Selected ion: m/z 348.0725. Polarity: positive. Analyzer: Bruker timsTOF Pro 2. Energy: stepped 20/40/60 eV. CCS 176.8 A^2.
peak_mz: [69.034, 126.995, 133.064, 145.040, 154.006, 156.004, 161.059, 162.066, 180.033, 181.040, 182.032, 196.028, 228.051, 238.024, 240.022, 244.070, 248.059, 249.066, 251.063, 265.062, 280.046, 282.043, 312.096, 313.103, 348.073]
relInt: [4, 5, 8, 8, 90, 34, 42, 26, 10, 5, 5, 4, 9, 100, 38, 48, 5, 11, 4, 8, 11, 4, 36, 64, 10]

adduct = [M+H]+
precursor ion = C14H14ClF3N3O2+
formula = C14H13ClF3N3O2
groups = aniline nitrogen; benzene ring; trifluoromethyl; aryl chloride
smiles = N(Cc1noc(C2CC2)n1)c1ccc(Cl)cc1OCC(F)(F)F
name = 4-chloro-N-[(5-cyclopropyl-1,2,4-oxadiazol-3-yl)methyl]-2-(2,2,2-trifluoroethoxy)aniline
